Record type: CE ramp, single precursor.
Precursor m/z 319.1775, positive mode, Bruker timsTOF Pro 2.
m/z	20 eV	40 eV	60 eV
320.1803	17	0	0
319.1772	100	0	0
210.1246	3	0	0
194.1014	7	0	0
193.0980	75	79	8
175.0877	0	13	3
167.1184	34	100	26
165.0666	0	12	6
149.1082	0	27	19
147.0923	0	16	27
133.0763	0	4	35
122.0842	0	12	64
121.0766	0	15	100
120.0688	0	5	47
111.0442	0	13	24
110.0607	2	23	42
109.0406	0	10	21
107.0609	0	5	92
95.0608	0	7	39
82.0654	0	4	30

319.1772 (C16H23N4O3+) dominates at low energy and 121.0766 (C7H9N2+) at high energy.
1. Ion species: [M+H]+
2. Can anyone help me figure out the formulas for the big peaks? 193.0980 C10H13N2O2+; 175.0877 C10H11N2O+; 167.1184 C9H15N2O+; 165.0666 C8H9N2O2+; 149.1082 C9H13N2+; 147.0923 C9H11N2+; 133.0763 C8H9N2+; 122.0842 C7H10N2+
3. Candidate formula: C16H22N4O3
4. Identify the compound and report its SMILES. CCc1ncc(CNC(=O)C2CCCOC2c2nccn2C)o1
